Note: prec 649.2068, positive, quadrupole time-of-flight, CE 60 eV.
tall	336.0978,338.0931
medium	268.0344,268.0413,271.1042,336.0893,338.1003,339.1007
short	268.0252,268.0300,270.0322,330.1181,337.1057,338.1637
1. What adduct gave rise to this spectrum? [2M+Na]+
2. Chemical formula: C15H20ClNO4
3. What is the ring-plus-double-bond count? 6
4. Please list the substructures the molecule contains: amide, alcohol, benzene ring, aryl chloride
5. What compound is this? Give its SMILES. O=C(COCCO)Nc1ccc(OC2CCCC2)c(Cl)c1
